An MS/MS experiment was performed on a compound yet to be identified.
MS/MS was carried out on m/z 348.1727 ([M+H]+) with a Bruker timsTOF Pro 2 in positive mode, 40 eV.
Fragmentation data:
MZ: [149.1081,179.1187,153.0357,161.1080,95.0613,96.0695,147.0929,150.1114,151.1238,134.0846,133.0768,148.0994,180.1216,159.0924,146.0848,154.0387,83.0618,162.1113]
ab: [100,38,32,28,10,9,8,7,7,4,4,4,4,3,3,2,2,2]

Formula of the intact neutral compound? C18H22FN3O3
Write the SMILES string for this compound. COc1ccc(C(=O)NC(c2nccn2C)C2CCOCC2)c(F)c1
